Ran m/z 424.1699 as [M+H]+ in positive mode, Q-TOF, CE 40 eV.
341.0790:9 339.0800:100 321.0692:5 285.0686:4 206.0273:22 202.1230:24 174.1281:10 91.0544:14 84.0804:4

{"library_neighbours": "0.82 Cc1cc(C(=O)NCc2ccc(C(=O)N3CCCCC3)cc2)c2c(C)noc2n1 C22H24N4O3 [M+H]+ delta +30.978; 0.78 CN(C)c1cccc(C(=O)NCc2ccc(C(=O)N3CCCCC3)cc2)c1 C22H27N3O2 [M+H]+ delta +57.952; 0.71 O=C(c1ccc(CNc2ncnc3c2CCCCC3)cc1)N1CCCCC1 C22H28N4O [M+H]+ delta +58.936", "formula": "C23H25N3O3S", "fragments": "339.0800 C18H15N2O3S+, 206.0273 C10H8NO2S+, 202.1230 C13H16NO+, 174.1281 C12H16N+, 91.0544 C7H7+", "diagnostic_ions": "91.0544 = benzyl/tropylium; 84.0804 = tetrahydropyridinium (piperidine type)", "smiles": "O=C1CCSc2ccc(C(=O)NCc3ccc(C(=O)N4CCCCC4)cc3)cc2N1", "name": "4-oxo-N-{[4-(piperidine-1-carbonyl)phenyl]methyl}-2,3,4,5-tetrahydro-1,5-benzothiazepine-7-carboxamide"}
